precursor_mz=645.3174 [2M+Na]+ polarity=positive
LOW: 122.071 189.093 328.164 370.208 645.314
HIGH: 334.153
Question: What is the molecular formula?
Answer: C18H21N3O2
Question: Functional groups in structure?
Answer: amide, benzene ring, pyrazole
Question: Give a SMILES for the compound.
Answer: O=C(c1cccc(OC2CCCC2)c1)N1CCc2[nH]ncc2C1
Question: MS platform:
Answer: Bruker timsTOF Pro 2
Question: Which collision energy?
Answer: stepped 20/40/60 eV
Question: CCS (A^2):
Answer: 257.6
